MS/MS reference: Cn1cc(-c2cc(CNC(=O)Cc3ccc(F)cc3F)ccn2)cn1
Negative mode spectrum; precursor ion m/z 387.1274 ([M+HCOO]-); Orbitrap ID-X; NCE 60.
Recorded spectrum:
m/z 44.998 999; 127.036 171; 134.040 77; 149.027 669; 162.035 47
